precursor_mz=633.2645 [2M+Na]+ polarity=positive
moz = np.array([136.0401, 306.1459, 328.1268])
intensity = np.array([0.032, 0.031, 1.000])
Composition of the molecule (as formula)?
C15H19N3O4
Sum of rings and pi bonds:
8
In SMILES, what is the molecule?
CCCN(C(=O)c1cccn(C)c1=O)C1CC(=O)N(C)C1=O
Which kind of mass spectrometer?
Bruker timsTOF Pro 2
Which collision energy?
40 eV
CCS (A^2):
239.0
